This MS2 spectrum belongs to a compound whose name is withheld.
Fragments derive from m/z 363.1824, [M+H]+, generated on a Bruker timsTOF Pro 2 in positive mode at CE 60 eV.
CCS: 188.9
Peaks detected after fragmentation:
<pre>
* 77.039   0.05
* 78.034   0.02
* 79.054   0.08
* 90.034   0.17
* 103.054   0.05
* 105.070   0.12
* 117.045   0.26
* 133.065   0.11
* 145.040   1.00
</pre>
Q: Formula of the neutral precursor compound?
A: C21H22N4O2
Q: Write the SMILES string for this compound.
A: CCc1ccc(C(=O)N2CCN(C(=O)c3cnn4ccccc34)CC2)cc1
Q: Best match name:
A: 1-(4-ethylbenzoyl)-4-{pyrazolo[1,5-a]pyridine-3-carbonyl}piperazine
